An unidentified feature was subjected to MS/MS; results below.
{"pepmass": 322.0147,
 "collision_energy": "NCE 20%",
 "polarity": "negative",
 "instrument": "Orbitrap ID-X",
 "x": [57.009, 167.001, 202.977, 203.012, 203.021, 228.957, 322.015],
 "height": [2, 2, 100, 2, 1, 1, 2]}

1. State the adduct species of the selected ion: [M-H]-
2. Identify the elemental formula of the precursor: C14H10Cl2N3O2-
3. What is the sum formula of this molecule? C14H11Cl2N3O2
4. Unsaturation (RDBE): 10
5. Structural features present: amide; urea; benzene ring; aryl chloride
6. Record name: 2-(2,4-dichlorobenzoyl)-N-phenylhydrazinecarboxamide
7. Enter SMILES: O=C(NNC(=O)c1ccc(Cl)cc1Cl)Nc1ccccc1
